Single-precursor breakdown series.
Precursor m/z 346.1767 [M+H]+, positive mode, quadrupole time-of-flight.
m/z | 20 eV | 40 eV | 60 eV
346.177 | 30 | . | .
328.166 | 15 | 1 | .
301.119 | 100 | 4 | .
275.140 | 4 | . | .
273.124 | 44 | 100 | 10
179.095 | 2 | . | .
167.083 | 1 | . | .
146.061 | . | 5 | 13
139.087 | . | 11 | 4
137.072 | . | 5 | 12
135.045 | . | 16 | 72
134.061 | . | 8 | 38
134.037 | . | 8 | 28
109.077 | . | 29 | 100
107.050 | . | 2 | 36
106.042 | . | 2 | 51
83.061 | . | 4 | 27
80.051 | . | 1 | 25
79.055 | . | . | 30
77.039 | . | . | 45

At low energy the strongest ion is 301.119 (C16H17N2O4+), but at high energy 109.077 (C6H9N2+) outgrows it.
Formula	C18H23N3O4
Smiles	n1nc(C2CCCOC2)oc1COc1c(C)cccc1C(=O)NCC
Name	N-ethyl-3-methyl-2-{[5-(oxan-3-yl)-1,3,4-oxadiazol-2-yl]methoxy}benzamide
